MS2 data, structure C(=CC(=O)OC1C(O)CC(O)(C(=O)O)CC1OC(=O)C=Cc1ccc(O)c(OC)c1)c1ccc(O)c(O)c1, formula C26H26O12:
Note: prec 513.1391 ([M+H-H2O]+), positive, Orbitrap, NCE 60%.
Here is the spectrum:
mid: 135.044, 89.038
high: 177.054, 163.039, 145.028, 117.033
